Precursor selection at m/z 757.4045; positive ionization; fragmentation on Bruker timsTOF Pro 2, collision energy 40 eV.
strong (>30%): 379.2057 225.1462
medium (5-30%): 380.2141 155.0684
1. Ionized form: [2M+H]+
2. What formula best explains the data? C18H24F2N6O
